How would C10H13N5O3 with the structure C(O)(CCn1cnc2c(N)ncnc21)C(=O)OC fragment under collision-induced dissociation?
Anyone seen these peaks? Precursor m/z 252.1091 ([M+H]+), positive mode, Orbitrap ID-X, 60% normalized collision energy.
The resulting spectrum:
strong (>30%): 57.033 [C3H5O+] 85.028 [C4H5O2+] 117.055 [C5H9O3+] 136.062 [C5H6N5+]
medium (5-30%): 61.028 [C2H5O2+] 71.049 [C4H7O+] 89.023 [C3H5O3+] 99.044 [C5H7O2+] 119.035 [C5H3N4+] 133.051 [C6H5N4+] 150.077 [C6H8N5+] 192.088 [C8H10N5O+]
